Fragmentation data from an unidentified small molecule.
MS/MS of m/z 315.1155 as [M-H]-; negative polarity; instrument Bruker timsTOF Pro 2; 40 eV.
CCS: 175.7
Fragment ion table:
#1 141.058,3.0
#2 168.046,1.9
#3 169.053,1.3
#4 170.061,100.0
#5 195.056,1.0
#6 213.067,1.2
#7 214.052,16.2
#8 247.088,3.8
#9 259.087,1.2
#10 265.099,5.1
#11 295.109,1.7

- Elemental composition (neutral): C17H17FN2O3
- Which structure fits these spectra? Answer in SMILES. O=C(c1ccc(-c2ccccc2)[nH]c1=O)N1CC(F)CC1CO
